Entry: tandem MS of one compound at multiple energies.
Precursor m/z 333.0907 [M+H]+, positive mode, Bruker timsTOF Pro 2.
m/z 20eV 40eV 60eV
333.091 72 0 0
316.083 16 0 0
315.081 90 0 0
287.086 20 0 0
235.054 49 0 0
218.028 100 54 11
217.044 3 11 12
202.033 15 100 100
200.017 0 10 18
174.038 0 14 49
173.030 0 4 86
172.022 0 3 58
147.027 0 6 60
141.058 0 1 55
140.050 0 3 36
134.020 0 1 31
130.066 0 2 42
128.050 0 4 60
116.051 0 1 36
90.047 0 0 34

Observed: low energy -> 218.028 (C11H8NO2S+) base peak; high energy -> 202.033 (C11H8NOS+) base peak.
fragments	315.081 C16H15N2O3S+, 287.086 C15H15N2O2S+, 235.054 C11H11N2O2S+, 218.028 C11H8NO2S+, 217.044 C11H9N2OS+, 202.033 C11H8NOS+, 200.017 C11H6NOS+, 174.038 C10H8NS+
formula	C16H16N2O4S
smiles	O=C(O)c1csc(-c2cccc(CNC(=O)C3CCCO3)c2)n1
name	2-(3-{[(oxolan-2-yl)formamido]methyl}phenyl)-1,3-thiazole-4-carboxylic acid
